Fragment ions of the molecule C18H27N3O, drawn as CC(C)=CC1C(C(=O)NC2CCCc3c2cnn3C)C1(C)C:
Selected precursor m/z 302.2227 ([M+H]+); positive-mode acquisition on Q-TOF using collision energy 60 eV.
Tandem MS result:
(135.092,1.00);(120.069,0.22);(119.061,0.21);(108.079,0.21);(94.065,0.44);(93.058,0.29);(77.039,0.24)
